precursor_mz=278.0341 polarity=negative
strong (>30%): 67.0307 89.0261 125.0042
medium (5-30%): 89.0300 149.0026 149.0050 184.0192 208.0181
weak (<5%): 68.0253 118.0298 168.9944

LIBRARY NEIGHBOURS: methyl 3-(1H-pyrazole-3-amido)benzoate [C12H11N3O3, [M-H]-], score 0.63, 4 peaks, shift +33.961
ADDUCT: [M-H]-
FORMULA: C12H10ClN3O3
GROUPS: ester, amide, methoxy, benzene ring, pyrazole, aryl chloride
SMILES: COC(=O)c1cc(Cl)cc(NC(=O)c2cc[nH]n2)c1
NAME: methyl 3-chloro-5-(1H-pyrazole-3-amido)benzoate
INSTRUMENT: Bruker timsTOF Pro 2
COLLISION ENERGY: 60 eV
CCS: 161.7
